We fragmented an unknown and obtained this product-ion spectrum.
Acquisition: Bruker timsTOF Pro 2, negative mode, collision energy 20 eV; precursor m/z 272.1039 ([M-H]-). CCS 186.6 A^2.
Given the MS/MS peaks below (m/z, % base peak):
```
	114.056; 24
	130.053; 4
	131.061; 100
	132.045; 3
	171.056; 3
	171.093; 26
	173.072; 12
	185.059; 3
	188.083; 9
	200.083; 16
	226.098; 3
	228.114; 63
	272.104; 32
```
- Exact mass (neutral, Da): 273.1113
- Assign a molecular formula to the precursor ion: C14H14N3O3-
- What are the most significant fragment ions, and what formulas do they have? 228.114 C13H14N3O-; 131.061 C8H7N2-; 114.056 C5H8NO2-
- Assignment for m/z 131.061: C8H7N2-
- Neutral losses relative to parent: CO2 (carbon dioxide) to 228.114
- State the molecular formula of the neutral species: C14H15N3O3
- Rings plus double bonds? 9
- Functional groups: carboxylic acid, amide, pyridine, pyrazole
- What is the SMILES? Cc1ccn2ncc(C(=O)N(CC(=O)O)C3CC3)c2c1
